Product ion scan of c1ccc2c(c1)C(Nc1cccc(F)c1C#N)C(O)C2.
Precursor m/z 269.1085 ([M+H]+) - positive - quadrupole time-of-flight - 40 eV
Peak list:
> 30 %: 115.0547 [C9H7+],138.0354
5–30 %: 90.0345,105.0703 [C8H9+],110.0406 [C6H5FN+],117.0473,132.0812 [C9H10N+],133.0652 [C9H9O+],137.0514 [C7H6FN2+]
≤ 5 %: 77.0391 [C6H5+],79.0549,83.0297,91.0548,103.0549
Collision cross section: 158.0
